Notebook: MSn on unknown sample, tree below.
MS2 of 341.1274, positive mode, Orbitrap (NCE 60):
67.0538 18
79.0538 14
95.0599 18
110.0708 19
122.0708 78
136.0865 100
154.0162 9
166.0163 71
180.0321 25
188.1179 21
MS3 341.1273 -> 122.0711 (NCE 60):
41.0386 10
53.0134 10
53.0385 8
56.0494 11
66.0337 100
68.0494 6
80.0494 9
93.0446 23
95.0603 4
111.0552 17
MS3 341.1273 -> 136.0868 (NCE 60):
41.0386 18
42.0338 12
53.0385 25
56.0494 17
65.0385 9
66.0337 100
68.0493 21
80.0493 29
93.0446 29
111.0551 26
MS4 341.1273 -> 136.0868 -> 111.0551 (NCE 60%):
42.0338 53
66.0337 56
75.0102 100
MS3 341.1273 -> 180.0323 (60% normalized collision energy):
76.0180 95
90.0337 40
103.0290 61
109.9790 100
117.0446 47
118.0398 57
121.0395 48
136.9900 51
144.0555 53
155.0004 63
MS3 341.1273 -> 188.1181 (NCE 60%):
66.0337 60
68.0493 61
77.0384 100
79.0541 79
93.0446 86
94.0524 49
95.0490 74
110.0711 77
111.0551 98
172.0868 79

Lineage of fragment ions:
C17H18ClN6+ -(C11H10ClN3)-> C6H8N3+
C17H18ClN6+ -(C10H8ClN3)-> C7H10N3+
C17H18ClN6+ -(C9H11N3)-> C8H7ClN3+
C17H18ClN6+ -(C6H4ClN3)-> C11H14N3+
ADDUCT	[M+H]+
FORMULA	C17H17ClN6
SMILES	Cc1ccnc(N2CC3CN(c4ncc(C#N)cc4Cl)CC3C2)n1
